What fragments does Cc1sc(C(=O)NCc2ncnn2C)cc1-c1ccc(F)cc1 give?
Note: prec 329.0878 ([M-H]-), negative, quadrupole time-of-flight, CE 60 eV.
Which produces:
96.0046:11 151.0005:7 159.0620:79 164.0117:6 171.0266:5[C11H7S-] 189.0196:9[C11H6FS-] 190.0264:100[C11H7FS-]
